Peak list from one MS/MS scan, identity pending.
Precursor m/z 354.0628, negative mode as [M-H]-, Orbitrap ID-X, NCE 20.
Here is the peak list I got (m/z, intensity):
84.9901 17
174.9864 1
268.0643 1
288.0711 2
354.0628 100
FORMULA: C13H16F3NO5S
GROUPS: phenol; methoxy; sulfonamide; benzene ring; pyrrolidine; trifluoromethyl
SMILES: COCC1CCN(S(=O)(=O)c2c(O)cccc2OC(F)(F)F)C1
